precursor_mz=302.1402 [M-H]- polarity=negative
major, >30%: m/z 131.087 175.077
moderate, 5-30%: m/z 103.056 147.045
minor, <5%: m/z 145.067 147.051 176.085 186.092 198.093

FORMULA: C17H21NO4
FRAGMENTS: 175.077 C11H11O2-, 147.045 C9H7O2-, 131.087 C10H11-, 103.056 C8H7-
RDBE: 8
GROUPS: carboxylic acid, amide, benzene ring, morpholine
SMILES: O=C(O)CC1CN(C(=O)c2ccc(C3CCC3)cc2)CCO1
INSTRUMENT: Bruker timsTOF Pro 2
COLLISION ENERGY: 40 eV
CCS: 181.0
